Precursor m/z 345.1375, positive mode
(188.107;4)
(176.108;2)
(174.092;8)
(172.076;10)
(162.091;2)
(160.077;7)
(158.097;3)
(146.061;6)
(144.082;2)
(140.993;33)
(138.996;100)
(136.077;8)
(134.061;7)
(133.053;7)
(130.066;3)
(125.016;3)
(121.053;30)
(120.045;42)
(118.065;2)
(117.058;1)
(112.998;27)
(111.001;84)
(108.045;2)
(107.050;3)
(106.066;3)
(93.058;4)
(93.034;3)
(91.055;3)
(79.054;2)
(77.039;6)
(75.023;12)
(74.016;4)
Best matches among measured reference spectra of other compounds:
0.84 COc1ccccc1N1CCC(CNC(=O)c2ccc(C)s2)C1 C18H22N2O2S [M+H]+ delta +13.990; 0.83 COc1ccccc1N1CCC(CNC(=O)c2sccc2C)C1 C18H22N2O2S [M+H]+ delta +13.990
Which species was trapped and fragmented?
[M+H]+
Possible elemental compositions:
C19H21ClN2O2 (+3.1 ppm), C16H25ClN2O2S (-6.7 ppm), C12H18ClFN8O (+7.6 ppm), C24H21Cl (-8.6 ppm); 72 CHNOPSFCl formulas within 10 ppm
Give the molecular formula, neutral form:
C19H21ClN2O2
Structurally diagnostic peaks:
77.039 = phenyl
Identify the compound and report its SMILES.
COc1ccccc1N1CCC(CNC(=O)c2ccccc2Cl)C1
Name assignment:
2-chloro-N-{[1-(2-methoxyphenyl)pyrrolidin-3-yl]methyl}benzamide
Instrument:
Bruker timsTOF Pro 2
Which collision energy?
60 eV
CCS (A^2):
177.5
